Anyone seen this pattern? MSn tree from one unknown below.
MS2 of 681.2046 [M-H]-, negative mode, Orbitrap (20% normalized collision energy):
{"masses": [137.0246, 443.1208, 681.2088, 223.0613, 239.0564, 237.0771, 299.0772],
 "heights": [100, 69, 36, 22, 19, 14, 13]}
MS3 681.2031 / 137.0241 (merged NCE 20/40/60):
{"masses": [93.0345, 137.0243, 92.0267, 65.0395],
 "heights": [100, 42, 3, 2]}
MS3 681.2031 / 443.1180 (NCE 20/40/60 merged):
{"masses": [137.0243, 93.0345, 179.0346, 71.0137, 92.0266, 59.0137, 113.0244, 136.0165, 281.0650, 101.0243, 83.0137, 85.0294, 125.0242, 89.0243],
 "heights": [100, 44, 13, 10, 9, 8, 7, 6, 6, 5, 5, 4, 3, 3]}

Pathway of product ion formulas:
C31H37O17-, minus C24H32O14 gives C7H5O3-
C31H37O17-, minus C12H14O5 gives C19H23O12-
1. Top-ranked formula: C31H38O17
2. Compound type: Cinnamic acids and derivatives / Hydroxycinnamic acids and derivatives
3. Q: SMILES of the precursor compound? COc1cc(C=CC(=O)OC2C(O)C(CO)OC2(CO)OC2OC(COC(=O)c3ccc(O)cc3)C(O)C(O)C2O)cc(OC)c1OC
4. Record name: Tenuifoliside A
